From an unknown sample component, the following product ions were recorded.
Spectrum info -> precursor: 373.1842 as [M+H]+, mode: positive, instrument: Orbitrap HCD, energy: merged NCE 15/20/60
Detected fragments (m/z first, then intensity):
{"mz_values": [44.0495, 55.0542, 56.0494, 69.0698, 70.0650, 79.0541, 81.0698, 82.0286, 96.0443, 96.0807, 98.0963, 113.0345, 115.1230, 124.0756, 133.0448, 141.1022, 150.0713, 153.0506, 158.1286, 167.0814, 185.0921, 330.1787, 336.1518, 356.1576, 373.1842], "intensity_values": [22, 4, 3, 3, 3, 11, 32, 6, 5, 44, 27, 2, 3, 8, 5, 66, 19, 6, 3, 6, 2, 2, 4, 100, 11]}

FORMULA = C17H23F3N4O2
SMILES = C1(CNC(N)=O)CCCN(C(=O)NCCc2ccccc2C(F)(F)F)C1
